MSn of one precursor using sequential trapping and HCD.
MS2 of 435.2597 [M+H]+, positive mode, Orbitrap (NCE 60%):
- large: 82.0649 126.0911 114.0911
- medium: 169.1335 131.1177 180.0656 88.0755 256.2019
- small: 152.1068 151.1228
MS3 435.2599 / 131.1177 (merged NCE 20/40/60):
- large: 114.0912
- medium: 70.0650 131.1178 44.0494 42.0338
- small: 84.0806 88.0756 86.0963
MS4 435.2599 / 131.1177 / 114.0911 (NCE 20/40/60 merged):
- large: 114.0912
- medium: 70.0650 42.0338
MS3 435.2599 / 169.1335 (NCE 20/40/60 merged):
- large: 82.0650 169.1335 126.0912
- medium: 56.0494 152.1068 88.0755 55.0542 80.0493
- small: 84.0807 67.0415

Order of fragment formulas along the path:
C22H35N4O5+, minus C16H20N2O4 gives C6H15N2O+, minus H3N gives C6H12NO+
C22H35N4O5+, minus C13H18N2O4 gives C9H17N2O+
1. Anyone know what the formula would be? C22H34N4O5
2. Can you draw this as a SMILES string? COC(=O)c1c(C)[nH]c(C(=O)N2CCC(CC(=O)NCCN3CCOCC3)CC2)c1C
